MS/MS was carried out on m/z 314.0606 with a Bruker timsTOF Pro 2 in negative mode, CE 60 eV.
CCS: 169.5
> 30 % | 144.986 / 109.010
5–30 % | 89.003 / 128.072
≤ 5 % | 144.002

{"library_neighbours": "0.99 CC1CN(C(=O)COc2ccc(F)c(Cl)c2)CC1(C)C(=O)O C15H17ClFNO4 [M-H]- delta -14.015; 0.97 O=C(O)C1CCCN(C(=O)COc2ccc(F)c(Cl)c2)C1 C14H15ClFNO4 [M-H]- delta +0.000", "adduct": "[M-H]-", "formula": "C14H15ClFNO4", "smiles": "CC1(C(=O)O)CCN(C(=O)COc2ccc(F)cc2Cl)C1"}
